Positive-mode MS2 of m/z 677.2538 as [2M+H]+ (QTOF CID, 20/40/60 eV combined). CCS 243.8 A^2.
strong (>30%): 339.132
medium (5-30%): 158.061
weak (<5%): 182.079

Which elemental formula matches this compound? C17H17F3N2O2
Enter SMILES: n1cc(C(=O)N2CCCC(O)(C(F)(F)F)CC2)cc2ccccc12
